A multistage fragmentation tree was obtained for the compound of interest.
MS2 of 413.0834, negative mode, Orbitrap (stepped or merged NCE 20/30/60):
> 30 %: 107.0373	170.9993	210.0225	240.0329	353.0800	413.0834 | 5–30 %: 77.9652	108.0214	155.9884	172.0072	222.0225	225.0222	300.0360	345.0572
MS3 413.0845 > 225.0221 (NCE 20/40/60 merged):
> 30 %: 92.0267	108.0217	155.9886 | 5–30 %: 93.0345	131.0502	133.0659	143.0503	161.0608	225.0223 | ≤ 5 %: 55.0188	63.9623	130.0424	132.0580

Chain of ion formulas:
C17H21N2O6S2- -(C7H12N2O2S)-> C10H9O4S-
Fragmented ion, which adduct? [M-H]-. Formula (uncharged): C17H22N2O6S2. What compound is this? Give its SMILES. CC1(C)SCCN(S(=O)(=O)c2ccc(OCC#CCO)cc2)C1C(=O)NO. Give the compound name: Apratastat.
